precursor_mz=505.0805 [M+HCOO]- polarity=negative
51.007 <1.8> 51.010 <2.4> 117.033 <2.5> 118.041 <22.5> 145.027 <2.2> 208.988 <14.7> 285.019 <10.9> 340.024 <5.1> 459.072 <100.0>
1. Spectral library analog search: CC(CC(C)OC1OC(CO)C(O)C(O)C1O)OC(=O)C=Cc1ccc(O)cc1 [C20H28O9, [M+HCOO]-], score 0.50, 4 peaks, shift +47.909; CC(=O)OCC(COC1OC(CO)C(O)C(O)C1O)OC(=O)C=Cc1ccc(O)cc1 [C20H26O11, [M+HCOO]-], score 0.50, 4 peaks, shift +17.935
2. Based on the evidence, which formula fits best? C21H15F3N4O3S
3. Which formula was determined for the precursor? C22H16F3N4O5S-
4. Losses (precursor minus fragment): CH2O2 (formic acid from the adduct) to 459.072
5. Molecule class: Benzenoids > Benzene and substituted derivatives > Trifluoromethylbenzenes
6. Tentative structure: O=C(NCc1ccc(S(=O)(=O)c2cccc(C(F)(F)F)c2)cc1)c1cnc2[nH]ncc2c1
7. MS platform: Orbitrap ID-X, MSn scans merged into one pseudo-MS2
8. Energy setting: NCE 15/20/40/60 merged
